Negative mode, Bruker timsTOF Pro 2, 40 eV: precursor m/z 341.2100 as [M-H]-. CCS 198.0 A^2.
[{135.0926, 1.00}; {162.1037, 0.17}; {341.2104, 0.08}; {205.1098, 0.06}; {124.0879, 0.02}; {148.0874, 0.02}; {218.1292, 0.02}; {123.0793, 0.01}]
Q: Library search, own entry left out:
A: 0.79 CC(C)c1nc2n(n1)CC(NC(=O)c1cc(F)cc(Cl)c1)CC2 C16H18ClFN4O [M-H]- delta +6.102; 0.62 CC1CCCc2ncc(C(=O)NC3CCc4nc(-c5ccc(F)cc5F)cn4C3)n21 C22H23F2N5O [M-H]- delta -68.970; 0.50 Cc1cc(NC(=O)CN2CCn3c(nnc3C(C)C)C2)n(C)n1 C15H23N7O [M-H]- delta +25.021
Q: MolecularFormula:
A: C18H26N6O
Q: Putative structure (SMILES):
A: C1Cc2nnc(C(C)C)n2CC1NC(=O)c1cnc(C(C)(C)C)nc1
